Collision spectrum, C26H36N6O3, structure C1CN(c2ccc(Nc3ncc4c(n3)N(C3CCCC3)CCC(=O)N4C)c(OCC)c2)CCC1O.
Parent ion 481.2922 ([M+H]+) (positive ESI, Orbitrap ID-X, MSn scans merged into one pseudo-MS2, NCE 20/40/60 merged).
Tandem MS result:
481.2919 100 C26H37N6O3+
452.2532 8 C24H32N6O3+
435.2512 8 C24H31N6O2+
413.2299 9 C21H29N6O3+
412.2220 6 C21H28N6O3+
384.1906 39 C19H24N6O3+
383.1830 11 C19H23N6O3+
367.1877 37 C19H23N6O2+
355.1875 8 C18H23N6O2+
295.1306 4 C15H15N6O+
256.1195 5 C13H14N5O+
233.1160 8
221.1411 14 C13H19NO2+
220.1335 8 C13H18NO2+
192.1017 9 C11H14NO2+
164.1069 6 C10H14NO+
